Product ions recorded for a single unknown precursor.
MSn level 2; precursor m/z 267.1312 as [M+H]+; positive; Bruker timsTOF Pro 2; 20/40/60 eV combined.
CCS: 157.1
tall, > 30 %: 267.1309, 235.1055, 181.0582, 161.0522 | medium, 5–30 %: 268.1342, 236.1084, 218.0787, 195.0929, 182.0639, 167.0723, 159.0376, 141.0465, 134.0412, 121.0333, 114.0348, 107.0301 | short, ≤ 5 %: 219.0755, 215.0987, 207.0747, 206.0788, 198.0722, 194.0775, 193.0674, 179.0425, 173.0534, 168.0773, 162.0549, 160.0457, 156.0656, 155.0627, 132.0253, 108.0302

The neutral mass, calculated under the [M+H]+ assumption, is 267.1312 - 1.0073 = 266.1239 Da.
Within 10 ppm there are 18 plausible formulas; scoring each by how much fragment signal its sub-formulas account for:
C9H22N4OS2 +1.6 ppm, 48%
C14H16F2N2O +3.2 ppm, 79%
C8H18N4O6 +4.8 ppm, 44%
Preferred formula C14H16F2N2O -- +3.2 ppm, RDBE 7, strongest fragment support.
Annotated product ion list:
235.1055 C13H13F2N2+, loss of methanol (CH4O)
218.0787 C13H10F2N+, loss of CH7NO
207.0747 C11H9F2N2+, loss of C3H8O
181.0582 C9H7F2N2+, loss of C5H10O
167.0723 C12H9N+, loss of C2H8F2NO
Rough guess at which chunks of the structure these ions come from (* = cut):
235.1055 *C1CCN(c2cccc(C(F)F)c2C#N)CC1
Record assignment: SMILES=COC1CCN(c2cccc(C(F)F)c2C#N)CC1; formula=C14H16F2N2O
